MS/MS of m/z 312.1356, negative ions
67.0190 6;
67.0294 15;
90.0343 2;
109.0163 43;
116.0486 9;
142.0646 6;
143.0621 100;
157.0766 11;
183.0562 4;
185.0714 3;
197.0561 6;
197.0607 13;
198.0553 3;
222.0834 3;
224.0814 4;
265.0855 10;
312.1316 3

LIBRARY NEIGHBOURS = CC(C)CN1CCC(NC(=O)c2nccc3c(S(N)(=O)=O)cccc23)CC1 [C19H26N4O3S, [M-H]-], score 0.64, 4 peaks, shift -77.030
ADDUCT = [M-H]-
CANDIDATE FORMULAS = C17H19N3O3 (+0.8 ppm), C14H23ClF3NO (+2.7 ppm), C9H23N5O5S (+2.8 ppm); 36 CHNOPSFCl formulas within 10 ppm
FORMULA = C17H19N3O3
FRAGMENTS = 197.0607 C13H9O2-, 157.0766 C10H9N2-, 143.0621 C9H7N2-, 142.0646 C10H8N-, 116.0486 C8H6N-, 109.0163 C5H3NO2-, 67.0294 C3H3N2-, 67.0190 C4H3O-
SMILES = COC(=O)C1CC1C(=O)NC(C)c1cccc(-n2cccn2)c1
INSTRUMENT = Bruker timsTOF Pro 2
COLLISION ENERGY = 40 eV
CCS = 181.7
